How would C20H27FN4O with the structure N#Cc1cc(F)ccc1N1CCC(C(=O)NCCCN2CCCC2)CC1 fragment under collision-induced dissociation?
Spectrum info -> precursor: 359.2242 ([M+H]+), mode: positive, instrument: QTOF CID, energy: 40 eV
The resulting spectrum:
mz, height
84.0811, 5
108.0812, 7
112.1127, 9
126.0919, 19
152.1076, 20
186.0714, 8
187.0679, 5
201.0829, 5
203.0987, 52
213.0829, 54
215.0985, 16
229.1015, 19
230.1077, 12
231.0937, 90
288.1514, 100
359.2257, 5
CCS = 185.1
